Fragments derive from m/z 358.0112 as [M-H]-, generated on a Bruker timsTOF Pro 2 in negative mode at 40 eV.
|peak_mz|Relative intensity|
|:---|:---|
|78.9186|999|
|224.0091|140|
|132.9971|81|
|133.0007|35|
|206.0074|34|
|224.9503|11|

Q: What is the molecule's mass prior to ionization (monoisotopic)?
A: 359.0191
Q: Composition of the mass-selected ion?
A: C14H17BrNO3S-
Q: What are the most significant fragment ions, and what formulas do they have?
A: 224.0091 C10H11BrN-; 132.9971 C4H5O3S-; 78.9186 Br-
Q: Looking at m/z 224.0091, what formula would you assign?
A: C10H11BrN-
Q: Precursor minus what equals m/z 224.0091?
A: C4H6O3S
Q: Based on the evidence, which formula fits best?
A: C14H18BrNO3S
Q: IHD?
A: 6
Q: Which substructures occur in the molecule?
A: amide; sulfone; benzene ring; aryl bromide
Q: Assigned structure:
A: Cc1c(Br)ccc2c1N(C(=O)C(C)S(C)(=O)=O)CCC2
